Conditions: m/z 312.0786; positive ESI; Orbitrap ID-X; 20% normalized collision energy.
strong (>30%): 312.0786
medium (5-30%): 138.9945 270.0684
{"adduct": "[M+H]+", "formula": "C18H14ClNO2", "fragments": "270.0684 C16H13ClNO+, 138.9945 C7H4ClO+", "smiles": "CC(=O)c1c(C)c(C(=O)c2ccc(Cl)cc2)n2ccccc12"}
